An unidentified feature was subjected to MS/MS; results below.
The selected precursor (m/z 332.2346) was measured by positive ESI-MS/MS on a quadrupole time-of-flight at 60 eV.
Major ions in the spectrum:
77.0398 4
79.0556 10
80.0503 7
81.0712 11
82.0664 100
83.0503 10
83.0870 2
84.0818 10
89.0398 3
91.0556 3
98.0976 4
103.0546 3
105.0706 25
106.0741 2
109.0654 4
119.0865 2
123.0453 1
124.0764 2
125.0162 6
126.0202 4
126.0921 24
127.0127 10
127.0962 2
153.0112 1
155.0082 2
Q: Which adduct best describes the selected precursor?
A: [M+H]+
Q: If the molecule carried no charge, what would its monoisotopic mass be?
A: 331.2260
Q: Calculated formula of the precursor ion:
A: C19H30N3O2+
Q: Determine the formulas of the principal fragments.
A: 126.0921 C7H12NO+, 82.0664 C5H8N+, 81.0712 C6H9+
Q: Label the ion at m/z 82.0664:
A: C5H8N+
Q: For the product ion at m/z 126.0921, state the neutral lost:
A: C12H18N2O
Q: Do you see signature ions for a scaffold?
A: 84.0818 = tetrahydropyridinium (piperidine type); 77.0398 = phenyl
Q: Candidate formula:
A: C19H29N3O2
Q: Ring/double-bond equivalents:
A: 7
Q: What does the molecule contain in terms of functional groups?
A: amide; urea; benzene ring; piperidine
Q: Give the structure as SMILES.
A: Cc1ccc(C(C)(C)CNC(=O)N2CCC(CC(N)=O)CC2)cc1
